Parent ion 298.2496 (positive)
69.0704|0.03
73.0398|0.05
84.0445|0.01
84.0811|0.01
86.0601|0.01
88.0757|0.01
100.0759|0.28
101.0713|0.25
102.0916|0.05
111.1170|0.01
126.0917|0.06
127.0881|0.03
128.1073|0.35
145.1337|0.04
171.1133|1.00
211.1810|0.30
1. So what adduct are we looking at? [M+H]+
2. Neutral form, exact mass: 297.2416
3. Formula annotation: C16H31N3O2
4. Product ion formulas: 211.1810 C12H23N2O+; 171.1133 C8H15N2O2+; 128.1073 C7H14NO+; 126.0917 C7H12NO+; 102.0916 C5H12NO+; 101.0713 C4H9N2O+; 100.0759 C5H10NO+; 73.0398 C2H5N2O+
5. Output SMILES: CCC1CCC(NC(=O)NCCCN2CCOCC2)CC1
6. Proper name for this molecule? 3-(4-ethylcyclohexyl)-1-[3-(morpholin-4-yl)propyl]urea
7. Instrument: Bruker timsTOF Pro 2
8. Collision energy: 40 eV
9. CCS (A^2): 178.9
